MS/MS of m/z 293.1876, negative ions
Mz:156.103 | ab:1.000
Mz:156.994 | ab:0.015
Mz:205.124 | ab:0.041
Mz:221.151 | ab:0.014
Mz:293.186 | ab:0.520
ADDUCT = [M-H]-
FORMULA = C16H26N2O3
SMILES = c1(CC)noc(CC)c1CNC(=O)C1CCCOC1CC
INSTRUMENT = Bruker timsTOF Pro 2
COLLISION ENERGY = 20 eV
CCS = 183.9
